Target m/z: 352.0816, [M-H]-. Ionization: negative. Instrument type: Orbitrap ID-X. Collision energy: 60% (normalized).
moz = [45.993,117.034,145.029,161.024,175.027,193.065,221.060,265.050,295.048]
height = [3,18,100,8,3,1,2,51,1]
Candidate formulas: C18H10F3N5 (+0.1 ppm), C19H15NO6 (-3.0 ppm), C15H11F4N5O (-3.1 ppm), C12H15N7O4S (-4.9 ppm); 49 CHNOPSFCl formulas within 5 ppm. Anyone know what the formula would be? C19H15NO6. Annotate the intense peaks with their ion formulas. 265.050 C16H9O4-; 161.024 C9H5O3-; 145.029 C9H5O2-; 117.034 C8H5O-; 45.993 NO2-. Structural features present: ketone, nitro, benzene ring. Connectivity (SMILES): CC(=O)CC(c1ccc([N+](=O)[O-])cc1)c1c(O)c2ccccc2oc1=O. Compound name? Acenocoumarol.
